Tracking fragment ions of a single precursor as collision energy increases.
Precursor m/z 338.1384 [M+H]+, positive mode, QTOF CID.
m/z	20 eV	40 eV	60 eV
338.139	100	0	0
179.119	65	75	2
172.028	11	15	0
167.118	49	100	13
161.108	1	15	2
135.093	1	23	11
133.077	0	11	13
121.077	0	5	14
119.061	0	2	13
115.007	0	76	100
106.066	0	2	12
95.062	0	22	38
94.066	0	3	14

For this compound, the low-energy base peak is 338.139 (C15H21ClN5O2+) and the high-energy base peak is 115.007 (C4H4ClN2+).
{"fragments": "172.028 C6H7ClN3O+; 167.118 C9H15N2O+; 161.108 C10H13N2+; 135.093 C8H11N2+; 133.077 C8H9N2+; 121.077 C7H9N2+; 119.061 C7H7N2+; 115.007 C4H4ClN2+", "formula": "C15H20ClN5O2", "smiles": "Cn1nccc1C1OCCCC1CNC(=O)Cn1cc(Cl)cn1"}
